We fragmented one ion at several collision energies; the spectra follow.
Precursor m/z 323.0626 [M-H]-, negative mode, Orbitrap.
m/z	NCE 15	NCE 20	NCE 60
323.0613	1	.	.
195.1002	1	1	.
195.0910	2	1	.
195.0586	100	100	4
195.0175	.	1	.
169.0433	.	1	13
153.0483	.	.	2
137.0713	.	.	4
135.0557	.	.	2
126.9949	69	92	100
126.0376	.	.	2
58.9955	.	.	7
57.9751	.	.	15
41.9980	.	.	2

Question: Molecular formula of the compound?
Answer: C15H17ClN2O2S
Question: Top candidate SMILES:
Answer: CCCc1cc(=O)nc(SCCOc2ccc(Cl)cc2)[nH]1
